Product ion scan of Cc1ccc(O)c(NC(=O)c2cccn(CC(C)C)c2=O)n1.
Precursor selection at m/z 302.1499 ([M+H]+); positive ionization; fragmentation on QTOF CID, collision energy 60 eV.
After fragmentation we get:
Product m/z | I
:--- | :---
122.024 | 100
94.029 | 89
66.034 | 10
67.018 | 4
108.045 | 3
80.049 | 3
